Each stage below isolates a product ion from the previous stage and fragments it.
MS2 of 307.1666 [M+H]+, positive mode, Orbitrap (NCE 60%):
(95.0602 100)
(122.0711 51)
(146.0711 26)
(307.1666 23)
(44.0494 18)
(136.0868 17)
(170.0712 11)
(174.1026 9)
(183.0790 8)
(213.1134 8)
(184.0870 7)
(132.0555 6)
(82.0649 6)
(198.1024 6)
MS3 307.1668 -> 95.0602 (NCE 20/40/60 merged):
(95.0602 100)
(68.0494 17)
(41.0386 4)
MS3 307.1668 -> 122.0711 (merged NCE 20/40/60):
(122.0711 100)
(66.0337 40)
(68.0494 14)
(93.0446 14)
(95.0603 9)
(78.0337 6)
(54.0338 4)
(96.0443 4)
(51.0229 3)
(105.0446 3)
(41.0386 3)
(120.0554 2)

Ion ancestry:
C17H19N6+ -(C12H12N4)-> C5H7N2+
C17H19N6+ -(C11H11N3)-> C6H8N3+
Formula	C17H18N6
Smiles	Cc1cncnc1N1CC2CN(c3cccnc3C#N)CC2C1
Name	3-[5-(5-methylpyrimidin-4-yl)-octahydropyrrolo[3,4-c]pyrrol-2-yl]pyridine-2-carbonitrile
